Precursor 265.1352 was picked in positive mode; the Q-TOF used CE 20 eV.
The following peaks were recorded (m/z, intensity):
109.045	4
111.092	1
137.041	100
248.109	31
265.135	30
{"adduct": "[M+H]+", "neutral_mass": "264.1274", "precursor_ion": "C14H18FN2O2+", "fragments": "248.109 C14H15FNO2+, 137.041 C8H6FO+, 109.045 C7H6F+", "neutral_losses": "H3N (ammonia) to 248.109", "diagnostic_ions": "109.045 = fluorobenzyl", "formula": "C14H17FN2O2", "rdbe": "7", "groups": "amide; benzene ring; pyrrolidine; aryl fluoride", "smiles": "Cc1cc(F)cc(C(=O)N2CC(C)C(C(N)=O)C2)c1"}
